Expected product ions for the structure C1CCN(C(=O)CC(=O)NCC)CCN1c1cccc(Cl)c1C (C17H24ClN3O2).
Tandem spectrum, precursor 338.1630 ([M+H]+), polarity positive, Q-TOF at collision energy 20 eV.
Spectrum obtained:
114.055 6; 171.113 6; 223.100 10; 225.116 100; 251.095 2; 293.106 24; 338.164 82
Collision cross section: 176.6
